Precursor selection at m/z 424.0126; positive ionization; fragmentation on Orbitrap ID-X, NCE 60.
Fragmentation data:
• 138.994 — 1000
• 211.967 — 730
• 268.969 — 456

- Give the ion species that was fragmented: [M+H]+
- Neutral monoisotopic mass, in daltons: 423.0057
- Label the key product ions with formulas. 268.969 C13H8Cl3+; 138.994 C7H4ClO+
- State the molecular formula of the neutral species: C17H12Cl3N5O2
- Which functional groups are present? amide, ketone, benzene ring, aryl chloride
- Tentative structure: NC(=O)c1nnn(Cc2cc(Cl)c(C(=O)c3ccc(Cl)cc3)c(Cl)c2)c1N
- What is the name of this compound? Carboxyamidotriazole
